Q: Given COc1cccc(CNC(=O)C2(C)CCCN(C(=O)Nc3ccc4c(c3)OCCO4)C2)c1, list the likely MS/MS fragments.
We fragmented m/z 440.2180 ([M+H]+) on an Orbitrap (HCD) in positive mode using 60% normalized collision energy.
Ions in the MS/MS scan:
m/z (Th),Int.,ion
121.064,100,C8H9O+
98.096,80,C6H12N+
91.054,10,C7H7+
70.065,8,C4H8N+
165.113,5,
124.075,4,C7H10NO+
95.049,3,C6H7O+
